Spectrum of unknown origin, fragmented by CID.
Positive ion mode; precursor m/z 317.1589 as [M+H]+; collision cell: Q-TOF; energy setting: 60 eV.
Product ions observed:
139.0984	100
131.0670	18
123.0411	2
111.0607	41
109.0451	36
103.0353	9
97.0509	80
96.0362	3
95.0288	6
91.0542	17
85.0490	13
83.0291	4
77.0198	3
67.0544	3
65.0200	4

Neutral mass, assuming [M+H]+: 317.1589 - 1.0073 = 316.1516 Da.
Of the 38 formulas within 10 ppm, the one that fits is C14H19F3N4O (+1.7 ppm, RDBE 6).
What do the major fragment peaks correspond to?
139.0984 C6H11N4+, loss of C8H9F3O
131.0670 C7H9F2+, loss of C7H11FN4O
111.0607 C7H8F+, loss of C7H12F2N4O
109.0451 C7H6F+, loss of C7H14F2N4O
103.0353 C5H5F2+, loss of C9H15FN4O
97.0509 C3H5N4+, loss of C11H15F3O
91.0542 C7H7+, loss of C7H13F3N4O
Verdict: 6-methyl-4-[3-(trifluoromethyl)cyclohexanecarbonyl]-4H,5H,6H,7H-[1,2,4]triazolo[1,5-a]pyrimidine, formula C14H19F3N4O, SMILES CC1CN(C(=O)C2CCCC(C(F)(F)F)C2)c2ncnn2C1.
